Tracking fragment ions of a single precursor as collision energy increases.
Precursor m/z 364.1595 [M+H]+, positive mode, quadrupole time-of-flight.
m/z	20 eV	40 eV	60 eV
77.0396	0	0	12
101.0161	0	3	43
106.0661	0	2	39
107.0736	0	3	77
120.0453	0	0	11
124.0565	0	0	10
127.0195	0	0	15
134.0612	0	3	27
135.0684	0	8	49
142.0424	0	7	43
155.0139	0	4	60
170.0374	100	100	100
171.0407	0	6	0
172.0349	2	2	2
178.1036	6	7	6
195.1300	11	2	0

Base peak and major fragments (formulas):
195.1300 C11H16FN2+, 170.0374 C8H9ClNO+, 155.0139 C7H6ClNO+, 134.0612 C8H8NO+, 120.0453 C7H6NO+
Which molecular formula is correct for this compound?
C19H23ClFN3O
Can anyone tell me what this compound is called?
N-[1-(5-chloro-6-methoxypyridin-3-yl)ethyl]-1-(3-fluorophenyl)piperidin-4-amine
Putative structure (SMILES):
COc1ncc(C(C)NC2CCN(c3cccc(F)c3)CC2)cc1Cl
